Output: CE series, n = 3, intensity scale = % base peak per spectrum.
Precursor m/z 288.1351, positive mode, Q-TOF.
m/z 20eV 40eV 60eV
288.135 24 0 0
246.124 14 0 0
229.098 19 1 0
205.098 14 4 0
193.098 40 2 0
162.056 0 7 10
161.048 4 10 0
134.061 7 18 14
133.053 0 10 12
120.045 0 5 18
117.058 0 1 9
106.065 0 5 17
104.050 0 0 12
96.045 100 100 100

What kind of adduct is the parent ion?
[M+H]+
List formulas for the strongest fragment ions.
246.124 C13H16N3O2+; 229.098 C13H13N2O2+; 205.098 C11H13N2O2+; 193.098 C10H13N2O2+; 161.048 C9H7NO2+; 134.061 C8H8NO+; 133.053 C8H7NO+; 120.045 C7H6NO+
Chemical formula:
C15H17N3O3
Give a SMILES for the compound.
CNC(=O)C1CN(Cc2cnc(C)o2)c2ccccc2O1
Exam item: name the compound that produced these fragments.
N-methyl-4-[(2-methyl-1,3-oxazol-5-yl)methyl]-3,4-dihydro-2H-1,4-benzoxazine-2-carboxamide
